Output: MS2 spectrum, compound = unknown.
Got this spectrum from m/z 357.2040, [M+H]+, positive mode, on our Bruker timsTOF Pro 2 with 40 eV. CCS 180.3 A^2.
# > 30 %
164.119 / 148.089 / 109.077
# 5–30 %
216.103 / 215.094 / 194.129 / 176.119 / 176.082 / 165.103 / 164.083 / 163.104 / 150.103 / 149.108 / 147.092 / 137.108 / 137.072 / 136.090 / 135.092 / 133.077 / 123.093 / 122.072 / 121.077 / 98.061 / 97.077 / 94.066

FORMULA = C18H24N6O2
SMILES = Cc1c(-c2cc(CNC3CCOC3c3cnn(C)c3C)on2)cnn1C
